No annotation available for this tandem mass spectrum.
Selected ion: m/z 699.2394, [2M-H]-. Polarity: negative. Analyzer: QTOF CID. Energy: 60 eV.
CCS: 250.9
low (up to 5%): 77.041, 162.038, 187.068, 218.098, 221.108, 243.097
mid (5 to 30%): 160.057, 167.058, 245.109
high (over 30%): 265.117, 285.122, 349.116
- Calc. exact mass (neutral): 350.1242
- Precursor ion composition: C36H33F6N4O4-
- Fragment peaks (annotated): 245.109 C17H13N2-, 218.098 C16H12N-, 187.068 C11H8FN2-, 160.057 C10H7FN-
- Assign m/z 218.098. C16H12N-
- Proposed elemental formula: C18H17F3N2O2
- Sum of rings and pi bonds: 10
- List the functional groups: carboxylic acid, tertiary amine, aniline nitrogen, benzene ring, trifluoromethyl
- Proposed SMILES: O=C(O)c1cccc(CNc2ccc3c(c2)CN(CC(F)(F)F)C3)c1
